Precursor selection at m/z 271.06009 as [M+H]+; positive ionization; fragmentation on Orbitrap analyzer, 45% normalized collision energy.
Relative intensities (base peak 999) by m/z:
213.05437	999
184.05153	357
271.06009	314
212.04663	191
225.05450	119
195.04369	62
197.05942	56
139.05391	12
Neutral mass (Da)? 270.0528. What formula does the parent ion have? C15H11O5+. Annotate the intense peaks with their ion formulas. 225.05450 C14H9O3+; 213.05437 C13H9O3+; 212.04663 C13H8O3+; 195.04369 C13H7O2+; 184.05153 C12H8O2+. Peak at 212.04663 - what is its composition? C13H8O3+. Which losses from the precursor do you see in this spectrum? CH2O2 (formic acid (or H2O + CO)) to 225.05450. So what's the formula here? C15H10O5. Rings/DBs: 11. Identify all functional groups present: carboxylic acid, benzene ring. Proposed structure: C(=O)(O)COc1ccc2c(=O)c3ccccc3oc2c1. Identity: 2-((9-oxo-9H-xanthen-3-yl)oxy)acetic acid.
